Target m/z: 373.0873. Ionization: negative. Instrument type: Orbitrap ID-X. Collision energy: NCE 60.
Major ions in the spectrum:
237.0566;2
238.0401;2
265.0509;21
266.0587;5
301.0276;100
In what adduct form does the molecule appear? [M-H]-
Mass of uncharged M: 374.0946
Based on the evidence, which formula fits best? C18H16ClFN4O2
SMILES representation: c1(F)ccc(Nc2ncnc3cc(OC4CCOC4)c(N)cc23)cc1Cl
